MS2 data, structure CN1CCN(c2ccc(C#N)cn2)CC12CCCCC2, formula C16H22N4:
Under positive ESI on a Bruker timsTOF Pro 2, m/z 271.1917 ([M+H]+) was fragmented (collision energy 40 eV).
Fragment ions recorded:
77.040 (int. 21)
91.055 (int. 21)
93.071 (int. 42)
95.086 (int. 144)
103.030 (int. 47)
119.061 (int. 41)
120.056 (int. 67)
132.056 (int. 44)
144.056 (int. 34)
146.072 (int. 596)
158.072 (int. 31)
184.088 (int. 24)
240.150 (int. 999)
